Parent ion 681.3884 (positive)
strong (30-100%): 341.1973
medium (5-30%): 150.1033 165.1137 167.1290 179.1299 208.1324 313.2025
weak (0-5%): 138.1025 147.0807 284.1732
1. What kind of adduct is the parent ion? [2M+H]+
2. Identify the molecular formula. C19H24N4O2
3. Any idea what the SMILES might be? C1CCCCn2c1nnc2CNC(=O)COc1ccc2c(c1)CCC2
4. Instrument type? Bruker timsTOF Pro 2
5. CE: 60 eV
6. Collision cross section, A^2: 256.5
